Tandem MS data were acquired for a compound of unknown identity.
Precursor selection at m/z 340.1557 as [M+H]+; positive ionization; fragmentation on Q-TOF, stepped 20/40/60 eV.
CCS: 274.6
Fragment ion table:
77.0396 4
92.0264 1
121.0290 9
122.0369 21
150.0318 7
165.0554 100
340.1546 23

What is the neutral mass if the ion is [M+H]+? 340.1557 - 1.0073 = 339.1484 Da.
Only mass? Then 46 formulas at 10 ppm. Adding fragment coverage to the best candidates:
C17H22FNO5 +0.7 ppm, 100%
C13H21N7O2S +2.0 ppm, 100%
C20H21NO4 +4.0 ppm, 100%
C17H25NO4S -5.9 ppm, 100%
C15H22ClN5O2 +6.5 ppm, 100%
Result: C20H21NO4 (+4.0 ppm, RDBE 11). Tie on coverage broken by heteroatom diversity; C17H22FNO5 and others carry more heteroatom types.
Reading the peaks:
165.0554 C9H9O3+, loss of C11H13NO
122.0369 C7H6O2+, loss of C13H16NO2
121.0290 C7H5O2+, loss of C13H17NO2
77.0396 C6H5+, loss of C14H17NO4; phenyl
Fragment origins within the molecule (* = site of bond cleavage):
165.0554 *C(=O)c1cccc(OC)c1OC
77.0396 *c1ccccc1*
Note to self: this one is COc1cccc(C(=O)N2CCC3(C2)OCc2ccccc23)c1OC, C20H21NO4.
